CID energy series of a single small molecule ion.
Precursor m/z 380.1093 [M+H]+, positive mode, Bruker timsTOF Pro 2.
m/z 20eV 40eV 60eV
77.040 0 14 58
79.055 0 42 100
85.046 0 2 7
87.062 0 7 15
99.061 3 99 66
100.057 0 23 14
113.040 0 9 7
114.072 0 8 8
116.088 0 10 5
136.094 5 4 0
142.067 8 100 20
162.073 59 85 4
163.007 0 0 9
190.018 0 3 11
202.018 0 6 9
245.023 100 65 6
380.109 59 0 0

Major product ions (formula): 245.023 C11H6ClN4O+; 162.073 C7H10F2NO+; 142.067 C7H9FNO+; 116.088 C6H11FN+; 100.057 C5H7FN+; 99.061 C6H8F+; 87.062 C5H8F+
Formula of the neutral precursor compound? C17H16ClF2N5O
Write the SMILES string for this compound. N#Cc1cc(Cl)ccc1-n1ccc(NC(=O)N2CCCC(F)(F)CC2)n1
